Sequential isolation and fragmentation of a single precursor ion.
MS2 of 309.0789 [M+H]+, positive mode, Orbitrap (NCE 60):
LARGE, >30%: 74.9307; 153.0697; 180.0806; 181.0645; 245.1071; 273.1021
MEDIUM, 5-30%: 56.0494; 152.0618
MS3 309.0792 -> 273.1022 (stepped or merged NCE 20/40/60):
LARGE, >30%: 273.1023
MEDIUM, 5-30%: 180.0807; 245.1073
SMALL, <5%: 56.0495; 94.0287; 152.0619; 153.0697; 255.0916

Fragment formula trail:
C18H14ClN2O+ -(ClH)-> C18H13N2O+
Question: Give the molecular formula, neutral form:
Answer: C18H13ClN2O
Question: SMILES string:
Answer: O=C(Nc1cccnc1Cl)c1ccc(-c2ccccc2)cc1
